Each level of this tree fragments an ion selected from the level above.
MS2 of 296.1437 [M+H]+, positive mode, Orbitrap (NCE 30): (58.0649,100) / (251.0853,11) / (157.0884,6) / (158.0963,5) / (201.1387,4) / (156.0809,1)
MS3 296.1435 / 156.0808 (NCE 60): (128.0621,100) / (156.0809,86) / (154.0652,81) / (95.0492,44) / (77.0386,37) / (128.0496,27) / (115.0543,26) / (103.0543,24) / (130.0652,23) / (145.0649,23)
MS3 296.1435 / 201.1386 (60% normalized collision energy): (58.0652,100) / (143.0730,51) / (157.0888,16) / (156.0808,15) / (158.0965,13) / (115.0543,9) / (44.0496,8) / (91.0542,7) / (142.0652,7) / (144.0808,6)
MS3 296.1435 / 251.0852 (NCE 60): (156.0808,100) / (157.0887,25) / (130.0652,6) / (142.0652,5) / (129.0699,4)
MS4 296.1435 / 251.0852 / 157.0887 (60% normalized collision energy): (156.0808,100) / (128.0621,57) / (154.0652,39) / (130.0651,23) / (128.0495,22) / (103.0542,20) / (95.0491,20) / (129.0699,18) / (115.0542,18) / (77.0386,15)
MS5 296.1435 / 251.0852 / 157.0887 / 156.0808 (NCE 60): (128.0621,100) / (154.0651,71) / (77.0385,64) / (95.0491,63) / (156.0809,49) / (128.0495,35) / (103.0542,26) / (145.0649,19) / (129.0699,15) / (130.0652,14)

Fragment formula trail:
C14H22N3O2S+, minus C3H12N2O2S gives C11H10N+
C14H22N3O2S+, minus CH5NO2S gives C13H17N2+
C14H22N3O2S+, minus C2H7N gives C12H15N2O2S+, minus CH4NO2S gives C11H11N+, minus H gives C11H10N+
- Provide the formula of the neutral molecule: C14H21N3O2S
- How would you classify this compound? Organoheterocyclic compounds > Indoles and derivatives > Tryptamines and derivatives
- Structure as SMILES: c1cc(CS(=O)(=O)NC)cc2c(CCN(C)C)c[nH]c12
- Assigned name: sumatriptan
